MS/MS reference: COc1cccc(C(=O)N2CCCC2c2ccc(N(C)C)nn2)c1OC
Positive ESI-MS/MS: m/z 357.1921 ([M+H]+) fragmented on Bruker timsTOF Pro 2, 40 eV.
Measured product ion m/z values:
DOMINANT, > 30 %: 165.055, 176.119
INTERMEDIATE, 5–30 %: 122.037, 133.077, 150.032, 161.096, 174.103
MINOR, ≤ 5 %: 132.069
